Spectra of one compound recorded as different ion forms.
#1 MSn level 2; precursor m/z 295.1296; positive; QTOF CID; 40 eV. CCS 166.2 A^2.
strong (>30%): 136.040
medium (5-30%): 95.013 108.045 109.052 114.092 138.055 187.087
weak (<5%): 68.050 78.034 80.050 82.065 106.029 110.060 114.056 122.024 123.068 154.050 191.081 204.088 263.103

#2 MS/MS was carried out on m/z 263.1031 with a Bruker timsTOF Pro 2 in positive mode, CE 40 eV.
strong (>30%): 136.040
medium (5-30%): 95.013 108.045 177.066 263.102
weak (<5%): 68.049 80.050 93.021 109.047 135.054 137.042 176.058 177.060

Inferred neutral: 294.1223 from 295.1296 as [M+H]+; 294.1220 from 263.1031 as [M+H-CH3OH]+
Formula	C14H18N2O5
Fragments	from the [M+H]+ precursor, 187.087 C11H11N2O+, 138.055 C7H8NO2+, 136.040 C7H6NO2+, 108.045 C6H6NO+, 95.013 C5H3O2+
Name	2-(methoxymethyl)-1-(6-methoxypyridine-3-carbonyl)pyrrolidine-2-carboxylic acid
Smiles	COCC1(C(=O)O)CCCN1C(=O)c1ccc(OC)nc1
